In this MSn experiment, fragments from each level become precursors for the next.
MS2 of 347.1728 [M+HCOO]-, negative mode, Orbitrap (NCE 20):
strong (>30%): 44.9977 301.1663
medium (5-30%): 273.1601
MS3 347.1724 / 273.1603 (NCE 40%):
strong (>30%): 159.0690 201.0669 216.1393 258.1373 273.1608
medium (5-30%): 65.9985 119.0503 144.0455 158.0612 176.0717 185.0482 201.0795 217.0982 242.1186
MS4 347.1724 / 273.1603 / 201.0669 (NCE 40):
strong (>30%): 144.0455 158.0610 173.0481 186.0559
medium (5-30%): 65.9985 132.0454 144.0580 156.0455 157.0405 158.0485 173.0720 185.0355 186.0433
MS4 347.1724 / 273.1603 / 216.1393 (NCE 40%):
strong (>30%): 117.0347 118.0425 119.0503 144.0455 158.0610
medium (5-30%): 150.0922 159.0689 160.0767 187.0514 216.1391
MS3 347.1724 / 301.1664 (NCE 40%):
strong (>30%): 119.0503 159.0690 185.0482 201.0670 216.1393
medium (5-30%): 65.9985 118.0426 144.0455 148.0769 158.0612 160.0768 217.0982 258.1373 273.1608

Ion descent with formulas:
C17H23N4O4-, minus CH2O2 gives C16H21N4O2-
1. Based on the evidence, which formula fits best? C16H22N4O2
2. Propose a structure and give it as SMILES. CC(c1cccc(O)c1)N(C)C(=O)c1cn(C(C)(C)C)nn1
